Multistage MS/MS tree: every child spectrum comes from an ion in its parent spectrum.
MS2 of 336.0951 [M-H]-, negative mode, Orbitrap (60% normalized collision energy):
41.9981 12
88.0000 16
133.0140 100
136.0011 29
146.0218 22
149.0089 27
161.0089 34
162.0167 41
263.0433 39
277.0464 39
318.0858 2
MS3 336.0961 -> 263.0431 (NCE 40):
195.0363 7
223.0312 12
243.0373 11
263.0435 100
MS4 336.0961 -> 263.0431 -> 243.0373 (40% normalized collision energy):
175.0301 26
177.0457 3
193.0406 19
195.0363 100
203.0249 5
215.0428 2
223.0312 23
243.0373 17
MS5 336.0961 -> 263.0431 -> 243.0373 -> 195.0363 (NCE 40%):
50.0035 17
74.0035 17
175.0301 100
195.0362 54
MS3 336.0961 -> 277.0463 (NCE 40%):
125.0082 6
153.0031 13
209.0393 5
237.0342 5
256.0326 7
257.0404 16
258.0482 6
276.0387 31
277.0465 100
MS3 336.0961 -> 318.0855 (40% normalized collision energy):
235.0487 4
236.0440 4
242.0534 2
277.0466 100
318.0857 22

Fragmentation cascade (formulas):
C16H13F3N3O2- -(C3H7O)-> C13H6F3N3O-
C16H13F3N3O2- -(H2O)-> C16H11F3N3O-
Q: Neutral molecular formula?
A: C16H14F3N3O2
Q: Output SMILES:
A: O=C(c1cc(C(F)(F)F)c[nH]c1=O)N(Cc1ccccn1)C1CC1
